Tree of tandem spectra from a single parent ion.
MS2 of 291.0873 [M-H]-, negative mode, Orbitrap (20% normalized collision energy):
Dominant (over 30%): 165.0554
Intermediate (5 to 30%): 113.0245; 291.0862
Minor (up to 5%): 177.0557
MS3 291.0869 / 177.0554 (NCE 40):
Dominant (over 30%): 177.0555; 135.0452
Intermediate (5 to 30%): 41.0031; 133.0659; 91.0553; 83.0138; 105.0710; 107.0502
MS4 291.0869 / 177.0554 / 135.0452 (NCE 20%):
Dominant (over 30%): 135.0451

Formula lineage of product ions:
C15H15O6-, minus C5H6O3 gives C10H9O3-, minus C2H2O gives C8H7O2-
Formula: C15H16O6
Class: Organic oxygen compounds > Organooxygen compounds > Carbonyl compounds
Smiles: CC(=O)c1cc(C)c(O)c(CC2=C(O)C(C)OC2=O)c1O
Name: Peniphenone D
Reported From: Penicillium dipodomyicola
